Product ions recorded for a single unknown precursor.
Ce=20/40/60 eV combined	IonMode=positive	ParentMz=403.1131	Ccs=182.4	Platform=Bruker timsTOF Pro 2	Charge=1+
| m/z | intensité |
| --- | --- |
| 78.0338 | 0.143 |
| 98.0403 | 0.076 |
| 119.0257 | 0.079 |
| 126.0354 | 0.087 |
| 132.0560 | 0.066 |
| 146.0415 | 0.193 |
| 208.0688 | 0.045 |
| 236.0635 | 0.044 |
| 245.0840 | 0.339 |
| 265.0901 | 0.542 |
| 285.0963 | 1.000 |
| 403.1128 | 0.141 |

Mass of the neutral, [M+H]+ basis: 403.1131 - 1.0073 = 402.1058 Da
Mass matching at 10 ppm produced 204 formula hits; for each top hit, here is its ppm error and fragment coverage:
C21H15FN6S -1.2 ppm, 100%
C15H14F4N6O3 -1.3 ppm, 100%
C18H13F3N6O2 +1.5 ppm, 100%
Fragments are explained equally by C18H13F3N6O2 and C21H15FN6S; identified formula C18H13F3N6O2 (+1.5 ppm, RDBE 14).
Main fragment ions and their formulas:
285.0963 C12H12F3N4O+, loss of C6H2N2O
265.0901 C12H11F2N4O+, loss of C6H3FN2O
236.0635 C11H8F2N3O+, loss of C7H6FN3O
208.0688 C7H9F3N3O+, loss of C11H5N3O
146.0415 C6H6F2NO+, loss of C12H8FN5O
132.0560 C7H6N3+, loss of C11H8F3N3O2
78.0338 C5H4N+, loss of C13H10F3N5O2
Rough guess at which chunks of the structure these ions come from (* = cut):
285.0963 *N1CCC(c2nc(-c3ccccn3)no2)(C(F)(F)F)C1
208.0688 *c1noc(C2(C(F)(F)F)CCN(*)C2)n1
78.0338 *c1ccccn1
Match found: C18H13F3N6O2 / N#Cc1ccc(C(=O)N2CCC(c3nc(-c4ccccn4)no3)(C(F)(F)F)C2)[nH]1
Exact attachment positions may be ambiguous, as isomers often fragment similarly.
